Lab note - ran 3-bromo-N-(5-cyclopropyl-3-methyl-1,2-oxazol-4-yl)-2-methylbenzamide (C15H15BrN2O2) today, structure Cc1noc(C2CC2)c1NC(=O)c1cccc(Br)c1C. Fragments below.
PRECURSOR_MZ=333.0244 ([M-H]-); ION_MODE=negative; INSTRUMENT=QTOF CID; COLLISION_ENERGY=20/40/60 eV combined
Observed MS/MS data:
pic 78.9196 intensité 100
pic 221.9557 intensité 5
pic 222.9631 intensité 4
pic 223.9713 intensité 15
pic 235.9728 intensité 3
pic 289.0345 intensité 15
pic 291.9979 intensité 22
pic 333.0253 intensité 22
CCS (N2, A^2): 170.7
